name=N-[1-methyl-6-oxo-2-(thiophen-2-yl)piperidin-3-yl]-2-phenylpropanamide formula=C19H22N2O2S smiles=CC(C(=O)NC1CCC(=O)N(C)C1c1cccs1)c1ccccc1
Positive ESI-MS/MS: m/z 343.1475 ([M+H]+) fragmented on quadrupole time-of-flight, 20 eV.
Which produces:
# LOW ABUNDANCE (≤ 5 %)
150.0916 [C9H12NO+]	213.0885
# LESS ABUNDANT (5–30 %)
211.0905 [C10H15N2OS+]	105.0704 [C8H9+]	196.0631	343.1475 [C19H23N2O2S+]
# ABUNDANT (> 30 %)
193.0803 [C10H13N2S+]	194.0642 [C10H12NOS+]	180.0485 [C9H10NOS+]
